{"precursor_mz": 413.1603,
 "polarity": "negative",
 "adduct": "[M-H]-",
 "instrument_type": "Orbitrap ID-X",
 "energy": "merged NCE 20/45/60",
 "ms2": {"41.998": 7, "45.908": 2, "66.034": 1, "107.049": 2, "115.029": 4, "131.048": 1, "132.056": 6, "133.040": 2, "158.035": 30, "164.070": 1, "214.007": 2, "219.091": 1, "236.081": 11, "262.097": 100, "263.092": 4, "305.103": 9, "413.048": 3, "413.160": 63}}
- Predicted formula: C24H22N4O3
- Top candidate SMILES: c1cccc(COC(=O)NC(C)c2ccc(C(=O)Nc3ccnc4[nH]ccc34)cc2)c1
